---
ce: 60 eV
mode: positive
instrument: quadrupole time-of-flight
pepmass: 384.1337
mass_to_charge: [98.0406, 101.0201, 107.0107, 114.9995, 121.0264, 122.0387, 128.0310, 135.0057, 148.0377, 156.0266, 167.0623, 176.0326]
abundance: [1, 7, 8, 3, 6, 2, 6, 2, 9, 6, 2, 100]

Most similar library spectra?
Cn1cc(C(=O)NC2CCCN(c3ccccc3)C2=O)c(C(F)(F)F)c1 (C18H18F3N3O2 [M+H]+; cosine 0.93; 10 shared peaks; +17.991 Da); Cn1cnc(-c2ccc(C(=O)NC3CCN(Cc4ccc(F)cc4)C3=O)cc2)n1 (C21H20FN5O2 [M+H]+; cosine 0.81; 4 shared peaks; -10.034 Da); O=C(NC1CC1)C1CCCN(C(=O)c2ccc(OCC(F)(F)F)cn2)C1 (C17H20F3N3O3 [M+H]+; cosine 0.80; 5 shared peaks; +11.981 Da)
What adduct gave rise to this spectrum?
[M+H]+
State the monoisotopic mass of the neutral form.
383.1257
Which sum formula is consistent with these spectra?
C18H17F4N3O2
In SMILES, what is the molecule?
CN(C(=O)c1cn(C)cc1C(F)(F)F)C1CCN(c2ccccc2F)C1=O
